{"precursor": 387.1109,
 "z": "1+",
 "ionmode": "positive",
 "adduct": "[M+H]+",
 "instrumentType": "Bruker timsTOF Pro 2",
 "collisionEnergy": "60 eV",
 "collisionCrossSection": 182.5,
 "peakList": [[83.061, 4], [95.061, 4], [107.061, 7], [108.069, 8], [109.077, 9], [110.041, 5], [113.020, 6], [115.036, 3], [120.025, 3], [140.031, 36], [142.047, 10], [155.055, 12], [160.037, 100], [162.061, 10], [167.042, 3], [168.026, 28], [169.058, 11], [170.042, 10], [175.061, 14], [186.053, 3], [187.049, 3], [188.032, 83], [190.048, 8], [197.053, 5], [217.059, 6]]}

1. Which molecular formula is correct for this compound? C16H17F3N4O2S
2. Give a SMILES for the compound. C1CS(=O)CC(c2cnn(C)c2)N1C(=O)c1ccc(C(F)(F)F)nc1C
3. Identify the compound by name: 3-(1-methyl-1H-pyrazol-4-yl)-4-[2-methyl-6-(trifluoromethyl)pyridine-3-carbonyl]-1lambda4-thiomorpholin-1-one
